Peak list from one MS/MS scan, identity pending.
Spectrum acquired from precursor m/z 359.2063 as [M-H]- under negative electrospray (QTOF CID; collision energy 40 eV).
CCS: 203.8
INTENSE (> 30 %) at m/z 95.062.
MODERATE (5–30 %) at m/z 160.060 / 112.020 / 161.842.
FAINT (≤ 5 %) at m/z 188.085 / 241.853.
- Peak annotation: 188.085 C10H10N3O-; 160.060 C7H8F2NO-; 95.062 C5H7N2-
- m/z 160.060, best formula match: C7H8F2NO-
- What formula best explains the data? C17H27F3N4O
- double_bond_equivalents: 5
- Which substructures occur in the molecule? urea; piperidine; imidazole; trifluoromethyl
- Annotated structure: CCc1nccn1C1CCCN(C(=O)NC(C(C)CC)C(F)(F)F)C1
- Annotated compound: 3-(2-ethyl-1H-imidazol-1-yl)-N-(1,1,1-trifluoro-3-methylpentan-2-yl)piperidine-1-carboxamide
